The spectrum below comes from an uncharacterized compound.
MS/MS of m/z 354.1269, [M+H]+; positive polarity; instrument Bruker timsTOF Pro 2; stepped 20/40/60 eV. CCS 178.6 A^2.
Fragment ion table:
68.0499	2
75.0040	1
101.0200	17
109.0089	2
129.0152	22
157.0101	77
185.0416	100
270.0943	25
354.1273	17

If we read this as [M+H]+, the neutral should be 354.1269 - 1.0073 = 353.1196 Da.
Entry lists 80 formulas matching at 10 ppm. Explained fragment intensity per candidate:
C13H18F3N3O5 -0.7 ppm, 100%
C16H17F2N3O4 +2.6 ppm, 100%
C14H14F3N7O -4.4 ppm, 100%
Although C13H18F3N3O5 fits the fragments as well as C16H17F2N3O4 does, the formula is C16H17F2N3O4 (+2.6 ppm, RDBE 9).
Fragment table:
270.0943 C13H14F2NO3+, loss of C3H4N2O
185.0416 C9H7F2O2+, loss of C7H11N3O2
157.0101 C7H3F2O2+, loss of C9H15N3O2
129.0152 C6H3F2O+, loss of C10H15N3O3
101.0200 C5H3F2+, loss of C11H15N3O4
Matched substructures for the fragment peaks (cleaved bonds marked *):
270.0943 *C1CC(O)CN1C(=O)c1c(F)ccc(OCC)c1F
185.0416 *C(=O)c1c(F)ccc(OCC)c1F
157.0101 *Oc1ccc(F)c(C(*)=O)c1F
129.0152 *Oc1ccc(F)c(*)c1F
Solution: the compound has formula C16H17F2N3O4 and SMILES C1(O)CC(c2nc(C)no2)N(C(=O)c2c(F)ccc(OCC)c2F)C1.
Be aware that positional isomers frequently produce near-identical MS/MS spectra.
